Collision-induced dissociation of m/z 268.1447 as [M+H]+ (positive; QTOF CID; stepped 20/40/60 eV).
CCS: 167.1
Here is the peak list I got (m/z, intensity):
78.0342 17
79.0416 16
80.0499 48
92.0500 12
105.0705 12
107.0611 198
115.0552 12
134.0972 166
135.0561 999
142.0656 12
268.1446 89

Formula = C16H17N3O
Smiles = Cc1ccncc1NC(=O)N1CCc2ccccc2C1
